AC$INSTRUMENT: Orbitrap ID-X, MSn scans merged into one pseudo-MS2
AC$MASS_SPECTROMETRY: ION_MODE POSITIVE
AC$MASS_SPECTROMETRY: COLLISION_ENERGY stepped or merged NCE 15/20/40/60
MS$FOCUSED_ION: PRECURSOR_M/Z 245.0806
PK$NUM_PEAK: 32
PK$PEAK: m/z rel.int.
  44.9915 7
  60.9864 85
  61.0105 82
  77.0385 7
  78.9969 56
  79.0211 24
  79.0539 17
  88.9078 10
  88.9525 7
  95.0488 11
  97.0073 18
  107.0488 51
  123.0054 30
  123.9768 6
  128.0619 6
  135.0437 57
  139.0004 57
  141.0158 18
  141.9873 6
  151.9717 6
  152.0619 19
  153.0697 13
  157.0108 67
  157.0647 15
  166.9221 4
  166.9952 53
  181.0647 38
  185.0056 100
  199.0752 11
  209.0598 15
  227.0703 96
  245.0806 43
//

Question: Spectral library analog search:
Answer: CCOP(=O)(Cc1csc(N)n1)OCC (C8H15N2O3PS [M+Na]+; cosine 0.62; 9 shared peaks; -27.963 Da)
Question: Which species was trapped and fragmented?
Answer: [M+H]+
Question: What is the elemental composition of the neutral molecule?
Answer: C14H12O4
Question: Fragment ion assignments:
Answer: 227.0703 C14H11O3+, 181.0647 C13H9O+, 135.0437 C8H7O2+, 107.0488 C7H7O+, 97.0073 C8H+
Question: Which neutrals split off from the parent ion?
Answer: H2O (water) to 227.0703
Question: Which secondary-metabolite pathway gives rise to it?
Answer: Shikimates and Phenylpropanoids / Stilbenoids / Monomeric stilbenes
Question: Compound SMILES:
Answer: Oc1cc(O)cc(C=Cc2c(O)cccc2O)c1
Question: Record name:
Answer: Gnetol
Question: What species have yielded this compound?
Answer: Gnetum ula, Gnetum montanum, Gnetum klossii and others
